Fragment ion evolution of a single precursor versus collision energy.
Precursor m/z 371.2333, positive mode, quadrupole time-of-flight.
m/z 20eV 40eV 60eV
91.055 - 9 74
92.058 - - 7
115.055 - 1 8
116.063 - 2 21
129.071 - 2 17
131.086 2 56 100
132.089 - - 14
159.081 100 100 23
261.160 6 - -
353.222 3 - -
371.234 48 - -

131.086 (C10H11+) becomes the base peak at high energy, while 159.081 (C11H11O+) holds that role at low energy.
Q: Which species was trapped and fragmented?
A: [M+H]+
Q: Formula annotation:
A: C22H30N2O3
Q: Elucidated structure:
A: O=C(CCC1CCC1)NC1CN(C(=O)c2cccc3c2CCCC3)CC1O
